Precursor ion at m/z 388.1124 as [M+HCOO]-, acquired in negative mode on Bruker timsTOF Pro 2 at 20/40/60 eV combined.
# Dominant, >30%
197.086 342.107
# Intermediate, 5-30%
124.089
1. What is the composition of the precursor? C14H22N5O4S2-
2. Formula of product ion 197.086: C8H13N4S-
3. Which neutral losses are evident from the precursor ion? CH2O2 (formic acid from the adduct) to 342.107
4. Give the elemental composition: C13H21N5O2S2
5. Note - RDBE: 6
6. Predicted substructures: aniline nitrogen, urea
7. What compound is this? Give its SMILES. Cc1nsc(N2CCCN(C(=O)NC3CCS(=O)C3)CC2)n1
